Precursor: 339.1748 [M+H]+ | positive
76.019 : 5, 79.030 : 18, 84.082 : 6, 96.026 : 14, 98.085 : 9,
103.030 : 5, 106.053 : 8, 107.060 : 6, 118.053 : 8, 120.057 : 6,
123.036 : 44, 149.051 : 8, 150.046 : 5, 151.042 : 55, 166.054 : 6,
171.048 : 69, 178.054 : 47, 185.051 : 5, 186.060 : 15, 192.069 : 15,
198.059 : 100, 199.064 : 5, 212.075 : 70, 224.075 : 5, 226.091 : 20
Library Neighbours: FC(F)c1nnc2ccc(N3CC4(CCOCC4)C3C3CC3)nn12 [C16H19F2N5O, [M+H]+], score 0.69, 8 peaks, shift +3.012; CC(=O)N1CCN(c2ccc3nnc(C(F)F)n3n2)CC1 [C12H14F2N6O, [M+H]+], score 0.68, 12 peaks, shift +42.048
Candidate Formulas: C16H31ClO3S (-2.1 ppm), C15H20F2N6O (+2.5 ppm), C13H26N2O8 (-4.1 ppm), C9H22F4N6O3 (-4.2 ppm), C10H23FN8O2S (+7.8 ppm); 42 CHNOPSFCl formulas within 10 ppm
Formula: C15H20F2N6O
Fragments: 226.091 C9H10F2N5+, 212.075 C8H8F2N5+, 198.059 C7H6F2N5+, 186.060 C6H6F2N5+, 171.048 C6H5F2N4+, 151.042 C6H4FN4+, 107.060 C6H7N2+, 98.085 C5H10N2+
Smiles: CC(C)C(=O)N1CCCN(c2ccc3nnc(C(F)F)n3n2)CC1
Instrument: Bruker timsTOF Pro 2
Collision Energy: 60 eV
Ccs: 170.8
